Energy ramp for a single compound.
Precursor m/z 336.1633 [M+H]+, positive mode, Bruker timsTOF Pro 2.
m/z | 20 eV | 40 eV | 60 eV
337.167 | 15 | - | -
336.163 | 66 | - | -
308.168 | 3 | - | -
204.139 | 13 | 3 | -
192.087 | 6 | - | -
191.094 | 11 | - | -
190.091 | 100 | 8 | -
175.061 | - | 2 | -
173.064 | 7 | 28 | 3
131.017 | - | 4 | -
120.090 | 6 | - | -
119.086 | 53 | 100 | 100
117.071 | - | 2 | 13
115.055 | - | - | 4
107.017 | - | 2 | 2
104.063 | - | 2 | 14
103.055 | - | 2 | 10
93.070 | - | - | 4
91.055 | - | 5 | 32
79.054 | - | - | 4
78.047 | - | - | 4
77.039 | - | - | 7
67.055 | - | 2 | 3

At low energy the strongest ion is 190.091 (C8H16NO2S+), but at high energy 119.086 (C9H11+) outgrows it.
Note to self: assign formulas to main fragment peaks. 204.139 C13H18NO+, 190.091 C8H16NO2S+, 173.064 C8H13O2S+, 119.086 C9H11+, 117.071 C9H9+, 104.063 C8H8+, 103.055 C8H7+, 91.055 C7H7+. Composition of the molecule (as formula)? C18H25NO3S. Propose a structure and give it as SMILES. CCc1cccc(CC(=O)N2CCCS(=O)(=O)CC2C2CC2)c1. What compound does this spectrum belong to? 3-cyclopropyl-4-[2-(3-ethylphenyl)acetyl]-1lambda6,4-thiazepane-1,1-dione.
